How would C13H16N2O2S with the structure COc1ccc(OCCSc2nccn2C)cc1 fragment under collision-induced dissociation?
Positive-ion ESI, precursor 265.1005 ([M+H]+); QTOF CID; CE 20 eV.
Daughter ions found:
```
113.017 = 35 "C4H5N2S+"
114.025 = 28 "C4H6N2S+"
115.033 = 18 "C4H7N2S+"
123.045 = 27 "C7H7O2+"
141.049 = 20 "C6H9N2S+"
151.076 = 10 "C9H11O2+"
237.069 = 10 "C11H13N2O2S+"
265.101 = 100 "C13H17N2O2S+"
```
CCS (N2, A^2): 159.9
